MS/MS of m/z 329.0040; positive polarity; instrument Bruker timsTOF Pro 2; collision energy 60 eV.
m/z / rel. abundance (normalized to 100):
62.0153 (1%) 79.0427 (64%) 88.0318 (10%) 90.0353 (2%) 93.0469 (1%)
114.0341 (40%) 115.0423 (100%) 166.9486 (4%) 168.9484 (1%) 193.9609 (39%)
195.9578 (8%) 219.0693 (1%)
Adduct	[M+H]+
Formula	C14H9BrN4O
Smiles	N#Cc1ccc(Br)c(Cn2nc3ccccn3c2=O)c1
Name	4-bromo-3-({3-oxo-2H,3H-[1,2,4]triazolo[4,3-a]pyridin-2-yl}methyl)benzonitrile
